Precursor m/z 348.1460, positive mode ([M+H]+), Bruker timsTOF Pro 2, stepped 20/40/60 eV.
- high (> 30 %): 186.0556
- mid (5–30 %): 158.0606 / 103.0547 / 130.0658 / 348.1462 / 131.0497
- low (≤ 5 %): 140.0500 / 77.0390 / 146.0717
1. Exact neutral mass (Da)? 347.1382
2. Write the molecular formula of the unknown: C19H17N5O2
3. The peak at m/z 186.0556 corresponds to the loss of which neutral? C8H10N4
4. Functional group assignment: amide, nitrile, pyridine, furan
5. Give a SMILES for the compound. O=C(NCCNc1ncccc1C#N)c1ccc(-c2ccco2)nc1C
